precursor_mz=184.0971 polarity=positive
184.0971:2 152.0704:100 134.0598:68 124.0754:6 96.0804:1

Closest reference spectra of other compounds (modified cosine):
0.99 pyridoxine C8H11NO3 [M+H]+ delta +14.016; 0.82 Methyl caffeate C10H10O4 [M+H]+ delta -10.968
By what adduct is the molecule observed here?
[M+H]+
Possible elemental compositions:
C9H13NO3 (+1.5 ppm), C7H15F2NS (+2.7 ppm), C6H14FNO4 (-4.7 ppm)
Molecular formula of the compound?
C9H13NO3
Which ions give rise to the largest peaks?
152.0704 C8H10NO2+; 134.0598 C8H8NO+; 124.0754 C7H10NO+
Neutral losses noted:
CH4O (methanol) to 152.0704
Any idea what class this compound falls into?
Pyridines and derivatives
NP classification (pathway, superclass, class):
Alkaloids > Nicotinic acid alkaloids > Pyridine alkaloids
Which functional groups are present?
alcohol; methoxy; pyridine
Name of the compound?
Ginkgotoxin
Which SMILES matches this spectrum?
COCc1c(CO)cnc(C)c1O
MS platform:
Orbitrap ID-X
Which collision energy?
30% (normalized)
